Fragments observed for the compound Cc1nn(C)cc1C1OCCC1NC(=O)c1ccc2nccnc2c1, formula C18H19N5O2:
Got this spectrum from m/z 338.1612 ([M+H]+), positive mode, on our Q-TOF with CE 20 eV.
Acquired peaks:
> 30 % | 157.0401 / 164.1187 / 242.0929 / 338.1614
5–30 % | 97.0764 / 165.1027 / 320.1517
≤ 5 % | 147.0925 / 308.1516
